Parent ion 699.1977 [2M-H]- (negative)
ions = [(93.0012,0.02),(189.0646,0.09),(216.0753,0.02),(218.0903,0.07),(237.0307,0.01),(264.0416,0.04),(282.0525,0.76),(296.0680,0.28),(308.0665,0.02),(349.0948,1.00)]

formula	C13H17F3N4O2S
fragments	282.0525 C9H11F3N3O2S-, 218.0903 C9H11F3N3-, 189.0646 C8H8F3N2-
groups	nitrile; sulfonamide; imidazole; trifluoromethyl
smiles	N#CCCCS(=O)(=O)NCC1CCc2nc(C(F)(F)F)cn2C1
name	3-cyano-N-{[2-(trifluoromethyl)-5H,6H,7H,8H-imidazo[1,2-a]pyridin-6-yl]methyl}propane-1-sulfonamide
instrument	Bruker timsTOF Pro 2
collision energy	60 eV
ccs	250.8
